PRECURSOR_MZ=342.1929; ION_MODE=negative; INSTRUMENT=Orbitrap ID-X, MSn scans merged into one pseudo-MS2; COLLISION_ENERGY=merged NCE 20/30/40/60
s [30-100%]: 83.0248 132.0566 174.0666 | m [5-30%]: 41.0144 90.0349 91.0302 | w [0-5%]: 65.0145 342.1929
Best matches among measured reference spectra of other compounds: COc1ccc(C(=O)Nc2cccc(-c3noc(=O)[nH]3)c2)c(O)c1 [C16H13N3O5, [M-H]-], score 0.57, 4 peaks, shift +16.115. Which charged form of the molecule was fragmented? [M-H]-. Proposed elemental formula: C18H25N5O2. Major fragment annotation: 174.0666 C9H8N3O-; 132.0566 C7H6N3-; 90.0349 C6H4N-; 83.0248 C3H3N2O-; 65.0145 C3HN2-; 41.0144 CHN2-. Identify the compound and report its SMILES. C(CNC(=O)Nc1cccc(-c2noc(C)n2)c1)C1CCN(C)CC1.
